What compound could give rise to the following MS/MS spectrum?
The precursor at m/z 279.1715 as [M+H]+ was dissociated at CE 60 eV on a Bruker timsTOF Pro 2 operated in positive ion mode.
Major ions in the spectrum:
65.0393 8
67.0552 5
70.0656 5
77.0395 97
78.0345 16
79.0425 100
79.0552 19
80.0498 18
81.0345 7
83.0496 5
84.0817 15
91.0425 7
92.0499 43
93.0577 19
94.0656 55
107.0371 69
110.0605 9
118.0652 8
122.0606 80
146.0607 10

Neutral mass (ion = [M+H]+): 279.1715 - 1.0073 = 278.1642 Da.
Searched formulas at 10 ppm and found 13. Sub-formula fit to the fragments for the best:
C15H22N2O3 +4.2 ppm, 100%
C10H20F2N6O -8.8 ppm, 74%
C8H19FN8O2 +9.8 ppm, 75%
The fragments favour C15H22N2O3 (+4.2 ppm; RDBE 6).
Given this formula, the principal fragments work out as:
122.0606 C7H8NO+, loss of C8H15NO2
107.0371 C6H5NO+, loss of C9H18NO2
94.0656 C6H8N+, loss of C9H15NO3
92.0499 C6H6N+, loss of C9H17NO3
79.0552 C6H7+, loss of C9H16N2O3
79.0425 C5H5N+, loss of C10H18NO3
77.0395 C6H5+, loss of C9H18N2O3
Matched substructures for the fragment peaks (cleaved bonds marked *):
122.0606 *Cc1cccc(OC)n1
107.0371 *c1cccc(OC)n1
94.0656 *Cc1cccc(*)n1
92.0499 *Cc1cccc(*)n1
Compound: COc1cccc(CN2CC(C)OC3(CCOC3)C2)n1; Formula: C15H22N2O3
